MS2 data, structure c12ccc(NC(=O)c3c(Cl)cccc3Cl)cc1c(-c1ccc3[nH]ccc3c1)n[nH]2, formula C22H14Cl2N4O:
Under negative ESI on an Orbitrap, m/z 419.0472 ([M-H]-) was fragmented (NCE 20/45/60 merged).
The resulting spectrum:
Mz = [273.0770, 419.0455, 244.0631, 272.0692]
int = [100, 100, 16, 14]
